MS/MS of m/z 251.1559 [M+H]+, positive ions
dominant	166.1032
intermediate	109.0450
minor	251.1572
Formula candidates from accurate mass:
C16H23Cl (-0.8 ppm), C14H19FN2O (+1.9 ppm), C17H18N2 (+6.5 ppm); 9 CHNOPSFCl formulas within 10 ppm
What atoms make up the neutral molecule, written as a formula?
C14H19FN2O
Main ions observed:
166.1032 C10H13FN+; 109.0450 C7H6F+
Which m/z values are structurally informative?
109.0450 = fluorobenzyl
Ring/double-bond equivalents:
6
What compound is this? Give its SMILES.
O=C(C(N)CC)N(Cc1cccc(F)c1)C1CC1
Instrument:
Bruker timsTOF Pro 2
Which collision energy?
20 eV
Collision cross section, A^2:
159.8
